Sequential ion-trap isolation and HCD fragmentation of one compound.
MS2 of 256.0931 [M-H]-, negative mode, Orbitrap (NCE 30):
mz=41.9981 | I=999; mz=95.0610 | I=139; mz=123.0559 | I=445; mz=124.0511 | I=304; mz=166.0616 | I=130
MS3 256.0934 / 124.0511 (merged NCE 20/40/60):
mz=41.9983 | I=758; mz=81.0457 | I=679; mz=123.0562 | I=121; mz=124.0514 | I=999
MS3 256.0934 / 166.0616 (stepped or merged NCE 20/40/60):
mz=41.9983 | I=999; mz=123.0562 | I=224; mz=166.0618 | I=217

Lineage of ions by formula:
C10H14N3O5-, minus C5H8O4 gives C5H6N3O-
C10H14N3O5-, minus C3H6O3 gives C7H8N3O2-
{"formula": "C10H15N3O5", "smiles": "Cc1cn(C2OC(CO)C(O)C2O)c(=O)nc1N", "name": "5-Methylcytidine"}
